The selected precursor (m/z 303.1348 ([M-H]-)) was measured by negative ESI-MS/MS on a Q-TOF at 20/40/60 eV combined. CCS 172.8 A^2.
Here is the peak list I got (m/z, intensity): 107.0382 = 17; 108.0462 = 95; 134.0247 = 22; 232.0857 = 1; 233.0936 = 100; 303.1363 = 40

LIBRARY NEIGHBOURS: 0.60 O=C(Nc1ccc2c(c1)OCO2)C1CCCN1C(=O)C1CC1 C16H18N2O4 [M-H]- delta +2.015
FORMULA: C16H20N2O4
PRECURSOR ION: C16H19N2O4-
GROUPS: amide; lactam; benzene ring
SMILES: O=C1CC(C(=O)Nc2ccccc2OC2CCOC2)CCN1
